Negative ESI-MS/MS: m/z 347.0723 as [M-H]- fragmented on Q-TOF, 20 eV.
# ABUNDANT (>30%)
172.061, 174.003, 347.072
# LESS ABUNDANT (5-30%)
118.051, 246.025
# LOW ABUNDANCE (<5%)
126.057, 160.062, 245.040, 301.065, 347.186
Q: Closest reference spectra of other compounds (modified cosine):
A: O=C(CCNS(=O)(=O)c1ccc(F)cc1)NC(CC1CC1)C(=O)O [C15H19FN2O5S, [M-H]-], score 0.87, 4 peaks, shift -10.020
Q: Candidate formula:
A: C13H17FN2O6S
Q: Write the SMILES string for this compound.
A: CC(O)(CNC(=O)CCNS(=O)(=O)c1ccc(F)cc1)C(=O)O
